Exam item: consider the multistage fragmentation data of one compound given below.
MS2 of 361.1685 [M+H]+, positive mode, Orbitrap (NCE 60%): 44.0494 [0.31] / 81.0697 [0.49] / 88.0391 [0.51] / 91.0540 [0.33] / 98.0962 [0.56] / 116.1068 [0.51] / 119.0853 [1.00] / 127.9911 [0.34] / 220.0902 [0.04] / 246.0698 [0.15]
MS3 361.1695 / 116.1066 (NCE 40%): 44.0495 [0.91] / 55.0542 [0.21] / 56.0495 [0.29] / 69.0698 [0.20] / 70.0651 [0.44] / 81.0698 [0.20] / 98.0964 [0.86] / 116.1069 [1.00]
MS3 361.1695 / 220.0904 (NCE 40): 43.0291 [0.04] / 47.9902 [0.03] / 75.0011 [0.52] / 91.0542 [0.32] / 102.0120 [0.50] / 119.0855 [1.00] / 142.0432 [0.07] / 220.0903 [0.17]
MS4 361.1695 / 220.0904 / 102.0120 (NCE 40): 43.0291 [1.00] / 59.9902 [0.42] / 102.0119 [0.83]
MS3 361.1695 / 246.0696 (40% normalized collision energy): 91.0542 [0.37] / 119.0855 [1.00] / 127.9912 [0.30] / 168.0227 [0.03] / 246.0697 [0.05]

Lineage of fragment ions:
C18H25N4O2S+, minus C12H11N3OS gives C6H14NO+
C18H25N4O2S+, minus C7H11NO2 gives C11H14N3S+, minus C9H10 gives C2H4N3S+
C18H25N4O2S+, minus C6H13NO gives C12H12N3OS+
1. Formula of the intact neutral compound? C18H24N4O2S
2. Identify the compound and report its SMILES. c1(NC(=O)N2CCCC(CO)C2)nnc(C(C)(C)c2ccccc2)s1
